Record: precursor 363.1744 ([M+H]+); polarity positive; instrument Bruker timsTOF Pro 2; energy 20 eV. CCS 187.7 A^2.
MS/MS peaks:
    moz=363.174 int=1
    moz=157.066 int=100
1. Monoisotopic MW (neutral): 362.1664
2. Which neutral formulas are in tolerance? C19H26N2O3S (+2.0 ppm), C11H22F4N6O3 (-5.0 ppm), C20H27O4P (+6.7 ppm), C16H30N2O3S2 (-7.3 ppm); 75 CHNOPSFCl formulas within 10 ppm
3. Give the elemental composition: C19H26N2O3S
4. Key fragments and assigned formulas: 157.066 C11H9O+
5. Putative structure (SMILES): CN(CC1CCCN(Cc2ccc(-c3ccccc3)o2)C1)S(C)(=O)=O
6. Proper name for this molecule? N-methyl-N-({1-[(5-phenylfuran-2-yl)methyl]piperidin-3-yl}methyl)methanesulfonamide
